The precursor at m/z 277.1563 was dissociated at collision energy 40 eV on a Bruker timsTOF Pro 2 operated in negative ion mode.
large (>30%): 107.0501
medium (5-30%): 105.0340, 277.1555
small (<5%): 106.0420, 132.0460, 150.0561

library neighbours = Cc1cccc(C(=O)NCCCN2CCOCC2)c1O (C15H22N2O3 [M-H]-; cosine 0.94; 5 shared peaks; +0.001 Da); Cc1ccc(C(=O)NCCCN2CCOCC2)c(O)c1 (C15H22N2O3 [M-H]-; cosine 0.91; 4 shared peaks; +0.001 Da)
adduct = [M-H]-
formula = C15H22N2O3
precursor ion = C15H21N2O3-
fragments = 132.0460 C8H6NO-, 107.0501 C7H7O-, 106.0420 C7H6O-, 105.0340 C7H5O-
smiles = Cc1ccc(O)c(C(=O)NCCCN2CCOCC2)c1
